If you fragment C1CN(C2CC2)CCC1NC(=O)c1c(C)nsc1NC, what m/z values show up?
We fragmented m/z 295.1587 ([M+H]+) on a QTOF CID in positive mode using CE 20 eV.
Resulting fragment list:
#1 295.1595; 100
#2 155.0280; 69
#3 141.1392; 52
#4 124.1126; 15
#5 167.1178; 7
#6 129.0483; 3
#7 238.1021; 3
